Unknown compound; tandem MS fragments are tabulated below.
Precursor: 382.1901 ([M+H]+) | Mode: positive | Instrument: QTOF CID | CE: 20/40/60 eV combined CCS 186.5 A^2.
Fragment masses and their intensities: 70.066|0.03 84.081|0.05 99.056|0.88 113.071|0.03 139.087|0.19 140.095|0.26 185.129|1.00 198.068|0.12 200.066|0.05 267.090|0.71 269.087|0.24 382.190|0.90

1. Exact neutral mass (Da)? 381.1819
2. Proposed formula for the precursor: C19H29ClN3O3+
3. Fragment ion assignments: 267.090 C13H16ClN2O2+; 185.129 C9H17N2O2+; 140.095 C7H12N2O+; 139.087 C7H11N2O+; 99.056 C4H7N2O+
4. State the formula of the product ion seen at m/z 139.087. C7H11N2O+
5. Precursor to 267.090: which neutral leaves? C6H13NO
6. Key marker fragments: 70.066 = pyrrolinium (proline/pyrrolidine immonium)
7. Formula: C19H28ClN3O3
8. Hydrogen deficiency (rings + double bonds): 7
9. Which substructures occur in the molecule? tertiary amine, urea, benzene ring, morpholine, pyrrolidine, aryl chloride
10. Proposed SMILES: CC1(C)CN(CCNC(=O)N2CCC(Oc3ccccc3Cl)C2)CCO1
